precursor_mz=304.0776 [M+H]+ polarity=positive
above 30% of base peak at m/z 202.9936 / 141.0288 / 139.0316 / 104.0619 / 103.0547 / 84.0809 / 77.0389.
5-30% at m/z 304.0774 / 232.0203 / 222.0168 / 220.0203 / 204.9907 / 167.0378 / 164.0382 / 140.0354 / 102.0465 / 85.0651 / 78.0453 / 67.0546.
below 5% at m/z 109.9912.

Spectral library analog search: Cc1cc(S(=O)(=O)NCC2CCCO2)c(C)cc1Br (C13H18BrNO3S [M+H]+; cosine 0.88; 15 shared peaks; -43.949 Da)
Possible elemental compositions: C13H16Cl2FN3 (-0.7 ppm), C13H18ClNO3S (+2.4 ppm), C22H9NO (+6.3 ppm), C14H10F5NO (+6.8 ppm); 52 CHNOPSFCl formulas within 10 ppm
Chemical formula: C13H18ClNO3S
What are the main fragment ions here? 220.0203 C8H11ClNO2S+, 202.9936 C8H8ClO2S+, 164.0382 C5H10NO3S+, 139.0316 C8H8Cl+, 103.0547 C8H7+, 85.0651 C5H9O+, 84.0809 C5H10N+, 77.0389 C6H5+
Top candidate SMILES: Cc1cc(S(=O)(=O)NCC2CCCO2)c(C)cc1Cl
Which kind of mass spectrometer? Bruker timsTOF Pro 2
Energy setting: stepped 20/40/60 eV
Collision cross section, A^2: 165.7
